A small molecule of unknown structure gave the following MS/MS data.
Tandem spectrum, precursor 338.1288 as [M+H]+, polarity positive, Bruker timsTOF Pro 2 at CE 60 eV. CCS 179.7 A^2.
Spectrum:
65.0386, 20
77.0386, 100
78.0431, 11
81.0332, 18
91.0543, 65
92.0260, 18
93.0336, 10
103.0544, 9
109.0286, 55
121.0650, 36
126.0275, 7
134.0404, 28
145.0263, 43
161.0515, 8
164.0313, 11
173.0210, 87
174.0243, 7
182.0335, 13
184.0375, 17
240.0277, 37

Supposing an [M+H]+ ion, M works out to 338.1288 - 1.0073 = 337.1215 Da.
Mass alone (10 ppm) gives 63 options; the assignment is C14H19N5O3S, error +2.0 ppm, RDBE 8.
Interpreting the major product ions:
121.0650 C8H9O+, loss of C6H11N5O2S
92.0260 C4H2N3+, loss of C10H18N2O3S
91.0543 C7H7+, loss of C7H13N5O3S
77.0386 C6H5+, loss of C8H15N5O3S; phenyl
65.0386 C5H5+, loss of C9H15N5O3S
Possible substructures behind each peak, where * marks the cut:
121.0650 *c1ccc(OCC)cc1
77.0386 *c1ccc(*)cc1
Candidate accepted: CCOc1ccc(S(=O)(=O)NC(C)c2nnnn2C2CC2)cc1, C14H19N5O3S.
